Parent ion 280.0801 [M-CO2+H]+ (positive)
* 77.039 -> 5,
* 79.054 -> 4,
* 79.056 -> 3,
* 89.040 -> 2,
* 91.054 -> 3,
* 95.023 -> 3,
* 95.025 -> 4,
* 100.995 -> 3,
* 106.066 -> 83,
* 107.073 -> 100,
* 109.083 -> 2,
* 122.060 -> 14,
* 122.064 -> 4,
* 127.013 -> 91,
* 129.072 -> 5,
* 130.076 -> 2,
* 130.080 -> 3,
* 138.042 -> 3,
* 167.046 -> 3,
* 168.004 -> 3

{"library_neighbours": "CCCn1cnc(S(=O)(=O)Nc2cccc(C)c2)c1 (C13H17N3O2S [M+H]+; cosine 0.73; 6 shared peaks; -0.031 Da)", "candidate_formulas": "C15H14FNO4S (-0.3 ppm), C8H9ClF3N9 (+1.5 ppm), C12H15F2NO5S (-3.9 ppm), C12H13ClF3N3O2 (-6.8 ppm), C8H14ClF4N5S (+9.9 ppm); 71 CHNOPSFCl formulas within 10 ppm", "formula": "C15H14FNO4S", "fragments": "122.060 C7H8NO+, 107.073 C7H9N+, 79.054 C6H7+", "smiles": "Cc1cc(C(=O)O)ccc1NS(=O)(=O)c1cc(F)ccc1C", "instrument": "Bruker timsTOF Pro 2", "collision_energy": "40 eV", "ccs": "159.7"}
